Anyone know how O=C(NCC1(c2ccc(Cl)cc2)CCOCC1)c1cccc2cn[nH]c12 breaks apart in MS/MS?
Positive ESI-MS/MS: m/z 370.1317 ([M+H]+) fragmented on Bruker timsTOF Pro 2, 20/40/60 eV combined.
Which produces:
Mass  INTENSITY
90.035  127
117.045  217
125.016  26
144.056  58
145.040  999
370.132  297
